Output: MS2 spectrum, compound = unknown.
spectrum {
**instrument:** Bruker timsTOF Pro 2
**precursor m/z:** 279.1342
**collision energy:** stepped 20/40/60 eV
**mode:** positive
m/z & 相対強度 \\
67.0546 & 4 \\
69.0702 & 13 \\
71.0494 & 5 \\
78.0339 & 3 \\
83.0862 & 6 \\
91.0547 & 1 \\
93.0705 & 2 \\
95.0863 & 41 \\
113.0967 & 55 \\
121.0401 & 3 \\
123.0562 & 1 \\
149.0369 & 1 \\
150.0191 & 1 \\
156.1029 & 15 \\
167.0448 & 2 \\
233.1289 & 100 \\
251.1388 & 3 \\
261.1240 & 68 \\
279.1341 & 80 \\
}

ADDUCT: [M+H]+
NEUTRAL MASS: 278.1267
FRAGMENTS: 261.1240 C14H17N2O3+; 233.1289 C13H17N2O2+; 113.0967 C7H13O+
FORMULA: C14H18N2O4
SMILES: CC(NC(=O)c1ccc(C(=O)O)nc1)C1CCOCC1
